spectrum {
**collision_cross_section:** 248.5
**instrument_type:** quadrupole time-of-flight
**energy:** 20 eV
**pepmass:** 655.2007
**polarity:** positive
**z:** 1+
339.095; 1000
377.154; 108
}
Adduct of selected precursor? [2M+Na]+
Which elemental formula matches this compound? C16H16N2O5
Interpreted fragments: 339.095 C16H16N2NaO5+
SMILES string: CCOc1ccccc1C(=O)Nc1cc(C(=O)OC)c[nH]c1=O
